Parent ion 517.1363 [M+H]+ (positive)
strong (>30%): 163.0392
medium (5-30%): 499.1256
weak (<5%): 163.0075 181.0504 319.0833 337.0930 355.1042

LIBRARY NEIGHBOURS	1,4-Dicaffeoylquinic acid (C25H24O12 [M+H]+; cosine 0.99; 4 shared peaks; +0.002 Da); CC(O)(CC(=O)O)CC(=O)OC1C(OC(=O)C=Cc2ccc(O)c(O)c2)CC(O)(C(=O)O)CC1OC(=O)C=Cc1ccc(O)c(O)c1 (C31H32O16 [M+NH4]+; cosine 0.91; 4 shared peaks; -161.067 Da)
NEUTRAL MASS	516.1268
CANDIDATE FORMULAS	C23H27ClF2N2O5S (-1.4 ppm), C13H23Cl2F5N10O2 (-2.4 ppm), C25H24O12 (+4.4 ppm); 284 CHNOPSFCl formulas within 5 ppm
FORMULA	C25H24O12
FRAGMENTS	499.1256 C25H23O11+; 163.0392 C9H7O3+
NEUTRAL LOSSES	H2O (water) to 499.1256
DIAGNOSTIC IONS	163.0392 = caffeoyl acylium
NP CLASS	Shikimates and Phenylpropanoids / Phenylpropanoids (C6-C3)
GROUPS	carboxylic acid; ester; phenol; alcohol; benzene ring
SMILES	O=C(C=Cc1ccc(O)c(O)c1)OC1CC(O)(C(=O)O)CC(O)C1OC(=O)C=Cc1ccc(O)c(O)c1
MAIN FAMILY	Asteraceae
INSTRUMENT	Orbitrap ID-X
COLLISION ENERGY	NCE 15
